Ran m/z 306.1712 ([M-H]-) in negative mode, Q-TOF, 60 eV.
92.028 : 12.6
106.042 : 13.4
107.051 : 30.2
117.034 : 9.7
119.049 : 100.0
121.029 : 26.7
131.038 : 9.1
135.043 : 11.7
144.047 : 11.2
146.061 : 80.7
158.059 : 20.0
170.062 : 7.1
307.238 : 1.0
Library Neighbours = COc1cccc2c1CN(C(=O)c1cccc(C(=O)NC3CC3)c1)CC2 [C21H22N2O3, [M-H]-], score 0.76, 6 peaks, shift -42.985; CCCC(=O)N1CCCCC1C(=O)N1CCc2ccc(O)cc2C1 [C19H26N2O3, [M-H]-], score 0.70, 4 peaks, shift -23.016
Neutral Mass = 307.1784
Formula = C17H25NO4
Fragments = 158.059 C10H8NO-, 146.061 C9H8NO-, 121.029 C7H5O2-, 119.049 C8H7O-, 117.034 C8H5O-, 107.051 C7H7O-, 106.042 C7H6O-, 92.028 C6H4O-
Smiles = c1(OC)cccc(C2CN(CCC(C)(C)C(=O)O)CCO2)c1
